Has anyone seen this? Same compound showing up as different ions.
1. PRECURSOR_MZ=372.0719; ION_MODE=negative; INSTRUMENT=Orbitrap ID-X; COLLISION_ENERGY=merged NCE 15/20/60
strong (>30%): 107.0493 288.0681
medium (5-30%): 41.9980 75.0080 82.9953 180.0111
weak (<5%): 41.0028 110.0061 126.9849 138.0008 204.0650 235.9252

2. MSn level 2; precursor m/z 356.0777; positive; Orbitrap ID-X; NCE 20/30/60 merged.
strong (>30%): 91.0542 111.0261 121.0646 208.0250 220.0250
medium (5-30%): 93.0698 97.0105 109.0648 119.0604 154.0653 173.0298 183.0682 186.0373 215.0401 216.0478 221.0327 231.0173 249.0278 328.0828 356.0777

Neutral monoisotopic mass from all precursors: 373.0792 from 372.0719 as [M-H]-; 373.0810 from 356.0777 as [M+H-H2O]+.
1. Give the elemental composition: C19H19NO3S2
2. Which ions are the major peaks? from the [M-H]- precursor, 180.0111 C8H6NO2S-, 138.0008 C6H4NOS-, 107.0493 C7H7O-, 82.9953 C4H3S-, 41.9980 CNO-
3. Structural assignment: Cc1ccccc1OCC(=O)NCC(O)(c1cccs1)c1cccs1
